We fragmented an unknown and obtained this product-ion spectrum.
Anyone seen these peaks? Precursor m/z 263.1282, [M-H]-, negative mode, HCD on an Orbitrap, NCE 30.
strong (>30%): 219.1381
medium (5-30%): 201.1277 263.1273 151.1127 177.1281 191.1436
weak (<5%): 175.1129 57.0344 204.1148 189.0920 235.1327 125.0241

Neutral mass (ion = [M-H]-): 263.1282 + 1.0073 = 264.1355 Da.
Filtering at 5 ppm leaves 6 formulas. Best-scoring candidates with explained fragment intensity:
C10H21ClN4O2 +0.7 ppm, 85%
C9H21N4O3P +1.3 ppm, 96%
C13H22F2OS -1.8 ppm, 19%
C15H20O4 -2.6 ppm, 100%
C8H17FN6O3 +3.3 ppm, 17%
Selected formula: C15H20O4 (error -2.6 ppm, RDBE 6).
Here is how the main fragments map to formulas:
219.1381 C14H19O2-, loss of carbon dioxide (CO2)
201.1277 C14H17O-, loss of CH2O3
191.1436 C13H19O-, loss of C2O3
177.1281 C12H17O-, loss of C3H2O3
Cleavage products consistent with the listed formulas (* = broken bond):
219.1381 *C(C)=C1CC2OC2(C)CCC2OC2(C)CC1*
Which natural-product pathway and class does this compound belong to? Terpenoids > Sesquiterpenoids > Germacrane sesquiterpenoids
Taken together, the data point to O=C1OC2CC3(C)OC3CCC3(C)OC3CC2=C1C (C15H20O4).
